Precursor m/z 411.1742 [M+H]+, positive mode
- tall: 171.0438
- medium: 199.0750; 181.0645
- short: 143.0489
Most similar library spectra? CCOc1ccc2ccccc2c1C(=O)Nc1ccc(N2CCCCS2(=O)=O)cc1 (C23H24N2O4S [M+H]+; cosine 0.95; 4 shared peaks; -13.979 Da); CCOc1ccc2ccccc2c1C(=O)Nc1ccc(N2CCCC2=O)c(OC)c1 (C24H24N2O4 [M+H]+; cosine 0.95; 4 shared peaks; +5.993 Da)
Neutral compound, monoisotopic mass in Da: 410.1664
Candidate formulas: C21H20F2N6O (+0.6 ppm), C23H26N2O3S (+1.2 ppm), C11H26F4N8S2 (+2.7 ppm); 75 CHNOPSFCl formulas within 5 ppm
Molecular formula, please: C23H26N2O3S
Canonical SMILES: CCOc1ccc2ccccc2c1C(=O)NCC(c1cccs1)N1CCOCC1
Instrument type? Orbitrap ID-X
Energy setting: 60% (normalized)
